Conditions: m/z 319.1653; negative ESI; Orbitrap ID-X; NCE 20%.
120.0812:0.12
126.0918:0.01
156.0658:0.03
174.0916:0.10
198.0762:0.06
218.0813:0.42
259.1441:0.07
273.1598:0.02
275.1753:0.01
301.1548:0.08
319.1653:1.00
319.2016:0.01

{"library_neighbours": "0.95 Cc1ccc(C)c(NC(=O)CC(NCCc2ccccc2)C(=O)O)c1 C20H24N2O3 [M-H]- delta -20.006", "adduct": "[M-H]-", "neutral_mass": "320.1736", "candidate_formulas": "C18H25FN2S (+1.0 ppm), C16H27F2O2P (+2.8 ppm), C17H24N2O4 (-3.2 ppm); 12 CHNOPSFCl formulas within 5 ppm", "formula": "C17H24N2O4", "smiles": "O1CCCC1CNC(CC(=O)Nc1ccccc1CC)C(=O)O", "name": "4-(2-ethylanilino)-4-oxo-2-(oxolan-2-ylmethylamino)butanoic acid"}
